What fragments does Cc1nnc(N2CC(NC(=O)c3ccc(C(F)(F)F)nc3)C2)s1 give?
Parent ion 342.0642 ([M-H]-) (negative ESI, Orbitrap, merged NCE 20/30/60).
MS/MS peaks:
41.9980:5[CNO-] 57.9752:8 68.9952:10[CF3-] 76.0187:5[C5H2N-] 99.0017:2[C3H3N2S-] 114.0126:8[C3H4N3S-] 146.0216:100[C6H3F3N-] 167.0389:7[C6H7N4S-] 189.0273:2 190.0114:3 195.0338:7[C7H7N4OS-] 215.0430:32 342.0632:74[C13H11F3N5OS-]
